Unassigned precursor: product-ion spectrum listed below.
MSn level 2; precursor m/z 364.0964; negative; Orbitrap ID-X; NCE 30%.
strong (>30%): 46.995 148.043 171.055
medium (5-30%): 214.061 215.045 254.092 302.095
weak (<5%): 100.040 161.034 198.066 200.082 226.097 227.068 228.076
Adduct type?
[M-H]-
State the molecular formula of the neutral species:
C16H19N3O5S
Suggested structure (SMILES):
CSCCC(NC(=O)C(C)n1c(=O)[nH]c2ccccc2c1=O)C(=O)O
Name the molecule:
EiM07-17664
